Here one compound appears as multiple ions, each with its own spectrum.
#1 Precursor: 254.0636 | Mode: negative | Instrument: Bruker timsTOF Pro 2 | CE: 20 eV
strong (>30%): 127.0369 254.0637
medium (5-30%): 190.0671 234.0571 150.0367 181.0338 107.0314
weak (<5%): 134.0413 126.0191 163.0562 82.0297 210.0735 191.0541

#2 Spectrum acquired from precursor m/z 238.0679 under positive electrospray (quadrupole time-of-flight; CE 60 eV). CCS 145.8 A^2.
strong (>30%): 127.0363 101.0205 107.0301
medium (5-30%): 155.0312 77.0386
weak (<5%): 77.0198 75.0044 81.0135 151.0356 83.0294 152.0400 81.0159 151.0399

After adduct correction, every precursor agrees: 255.0709 from 254.0636 as [M-H]-, 255.0712 from 238.0679 as [M+H-H2O]+.
formula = C12H11F2NO3
fragments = from the [M+H-H2O]+ precursor, 155.0312 C8H5F2O+; 127.0363 C7H5F2+; 77.0386 C6H5+
smiles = Cc1cc(F)c(C(=O)NC2(C(=O)O)CC2)cc1F
name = 1-(2,5-difluoro-4-methylbenzamido)cyclopropane-1-carboxylic acid
